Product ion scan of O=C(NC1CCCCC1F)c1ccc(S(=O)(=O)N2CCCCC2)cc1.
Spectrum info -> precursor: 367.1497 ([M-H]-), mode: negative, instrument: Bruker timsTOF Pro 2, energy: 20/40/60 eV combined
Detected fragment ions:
MZ:
347.1444 224.0760 367.1491 139.9959 139.9922 148.0449 319.1115 225.0699
Height:
1.00 0.44 0.33 0.28 0.23 0.18 0.09 0.03
CCS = 196.9
